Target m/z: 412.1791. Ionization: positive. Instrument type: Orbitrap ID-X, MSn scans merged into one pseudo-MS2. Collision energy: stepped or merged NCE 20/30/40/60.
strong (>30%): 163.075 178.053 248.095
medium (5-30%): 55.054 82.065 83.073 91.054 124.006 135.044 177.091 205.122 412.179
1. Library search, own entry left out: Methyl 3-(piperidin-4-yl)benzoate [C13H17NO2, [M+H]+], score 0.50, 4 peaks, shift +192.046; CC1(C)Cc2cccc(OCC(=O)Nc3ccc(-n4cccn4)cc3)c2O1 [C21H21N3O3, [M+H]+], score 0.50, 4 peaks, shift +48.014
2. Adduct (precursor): [M+H]+
3. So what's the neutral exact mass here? 411.1716
4. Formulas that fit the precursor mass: C20H29NO6S (+0.6 ppm), C29H21N3 (-4.2 ppm), C11H28F3N7O2S2 (+4.9 ppm); 57 CHNOPSFCl formulas within 5 ppm
5. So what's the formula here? C20H29NO6S
6. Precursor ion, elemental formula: C20H30NO6S+
7. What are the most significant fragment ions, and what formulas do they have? 248.095 C10H18NO4S+, 178.053 C6H12NO3S+, 163.075 C10H11O2+, 135.044 C8H7O2+, 82.065 C5H8N+
8. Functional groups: ester, methoxy, sulfonamide, benzene ring, piperidine
9. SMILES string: COC(=O)C1CCN(S(=O)(=O)CCCOc2cccc3c2OC(C)(C)C3)CC1
